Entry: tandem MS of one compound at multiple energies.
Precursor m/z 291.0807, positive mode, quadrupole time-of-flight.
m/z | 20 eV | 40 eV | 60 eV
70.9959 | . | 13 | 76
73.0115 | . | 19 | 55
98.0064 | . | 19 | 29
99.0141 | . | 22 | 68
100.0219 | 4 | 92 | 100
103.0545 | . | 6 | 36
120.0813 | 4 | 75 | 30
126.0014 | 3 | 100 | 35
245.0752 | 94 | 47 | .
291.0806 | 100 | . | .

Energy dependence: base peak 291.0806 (C14H15N2O3S+) at low CE -> 100.0219 (C4H6NS+) at high CE.
Q: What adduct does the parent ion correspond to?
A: [M+H]+
Q: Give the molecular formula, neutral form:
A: C14H14N2O3S
Q: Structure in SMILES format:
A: Cc1ncsc1C(=O)NC(Cc1ccccc1)C(=O)O
